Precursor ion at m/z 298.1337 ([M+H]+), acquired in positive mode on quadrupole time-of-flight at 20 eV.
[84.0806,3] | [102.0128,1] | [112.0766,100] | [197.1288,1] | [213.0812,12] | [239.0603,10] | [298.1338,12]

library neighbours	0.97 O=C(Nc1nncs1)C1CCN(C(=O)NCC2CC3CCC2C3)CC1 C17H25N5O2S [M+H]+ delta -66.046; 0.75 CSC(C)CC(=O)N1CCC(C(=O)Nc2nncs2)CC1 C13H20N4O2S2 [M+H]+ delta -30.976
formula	C12H19N5O2S
fragments	239.0603 C9H11N4O2S+; 213.0812 C8H13N4OS+; 112.0766 C6H10NO+
diagnostic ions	84.0806 = tetrahydropyridinium (piperidine type)
smiles	CC(C)NC(=O)N1CCC(C(=O)Nc2nncs2)CC1
